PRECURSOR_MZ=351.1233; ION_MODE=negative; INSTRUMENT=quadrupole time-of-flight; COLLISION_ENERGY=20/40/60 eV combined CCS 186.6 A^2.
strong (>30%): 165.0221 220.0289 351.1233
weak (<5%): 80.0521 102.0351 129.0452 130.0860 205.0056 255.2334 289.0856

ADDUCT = [M-H]-
CANDIDATE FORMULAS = C11H18F2N6O5 (-0.3 ppm), C16H21ClN4O3 (+1.0 ppm), C15H21N4O4P (+1.5 ppm), C15H22F2O7 (-7.9 ppm); 84 CHNOPSFCl formulas within 10 ppm
FORMULA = C16H21ClN4O3
FRAGMENTS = 220.0289 C10H7ClN3O-, 165.0221 C8H6ClN2-
SMILES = COCC1CN(C(=O)NCc2nc3cccc(Cl)c3n2C)CCO1
